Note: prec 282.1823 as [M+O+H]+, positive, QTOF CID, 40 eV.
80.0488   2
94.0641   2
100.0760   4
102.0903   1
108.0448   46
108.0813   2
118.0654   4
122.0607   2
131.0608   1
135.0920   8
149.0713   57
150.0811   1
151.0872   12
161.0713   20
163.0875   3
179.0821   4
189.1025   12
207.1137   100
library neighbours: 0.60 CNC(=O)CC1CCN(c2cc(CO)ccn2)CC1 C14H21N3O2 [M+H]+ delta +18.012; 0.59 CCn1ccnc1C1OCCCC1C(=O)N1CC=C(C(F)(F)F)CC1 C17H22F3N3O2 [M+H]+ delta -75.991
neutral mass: 265.1790
formula: C14H23N3O2
fragments: 207.1137 C11H15N2O2+, 189.1025 C11H13N2O+, 161.0713 C9H9N2O+, 149.0713 C8H9N2O+, 108.0448 C6H6NO+
smiles: Cc1cc[nH]c1C(=O)N1CCCN(C(C)CO)CC1
